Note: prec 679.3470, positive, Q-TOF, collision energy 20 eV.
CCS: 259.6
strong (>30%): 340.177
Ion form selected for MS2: [2M+H]+. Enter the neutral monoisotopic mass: 339.1695. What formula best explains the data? C18H21N5O2.
